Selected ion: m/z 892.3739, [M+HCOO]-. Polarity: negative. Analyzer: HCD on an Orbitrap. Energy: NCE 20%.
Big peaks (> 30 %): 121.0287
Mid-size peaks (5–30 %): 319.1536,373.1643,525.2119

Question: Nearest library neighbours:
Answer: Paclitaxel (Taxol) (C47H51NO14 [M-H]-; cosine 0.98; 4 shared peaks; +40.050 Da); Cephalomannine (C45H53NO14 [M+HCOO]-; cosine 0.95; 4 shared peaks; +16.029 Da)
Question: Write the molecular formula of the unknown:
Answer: C46H57NO14
Question: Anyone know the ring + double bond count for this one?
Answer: 19
Question: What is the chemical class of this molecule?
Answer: Prenol lipids
Question: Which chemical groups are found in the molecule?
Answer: ester, amide, ketone, alcohol, benzene ring
Question: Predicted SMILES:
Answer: CCCCCC(=O)NC(c1ccccc1)C(O)C(=O)OC1CC2(O)C(OC(=O)c3ccccc3)C3C4(OC(C)=O)COC4CC(O)C3(C)C(=O)C(OC(C)=O)C(=C1C)C2(C)C
Question: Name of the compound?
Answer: Taxol C
Question: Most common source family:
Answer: Taxaceae
